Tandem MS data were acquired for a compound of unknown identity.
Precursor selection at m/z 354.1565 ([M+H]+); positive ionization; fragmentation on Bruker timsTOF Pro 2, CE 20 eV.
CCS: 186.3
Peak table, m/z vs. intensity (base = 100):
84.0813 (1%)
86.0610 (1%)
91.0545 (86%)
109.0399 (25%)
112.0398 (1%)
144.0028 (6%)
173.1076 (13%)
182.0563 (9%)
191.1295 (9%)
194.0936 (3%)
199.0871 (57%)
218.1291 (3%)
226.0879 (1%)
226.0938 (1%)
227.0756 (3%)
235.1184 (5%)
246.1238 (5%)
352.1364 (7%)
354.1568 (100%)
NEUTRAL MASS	353.1488
PRECURSOR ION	C18H20N5O3+
FRAGMENTS	199.0871 C12H11N2O+, 182.0563 C7H8N3O3+, 173.1076 C11H13N2+, 109.0399 C5H5N2O+, 91.0545 C7H7+
DIAGNOSTIC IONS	91.0545 = benzyl/tropylium
FORMULA	C18H19N5O3
RDBE	12
GROUPS	amide, benzene ring, morpholine, pyrazole
SMILES	Cc1c(C(=O)N2CCOCC2c2ncon2)cnn1Cc1ccccc1
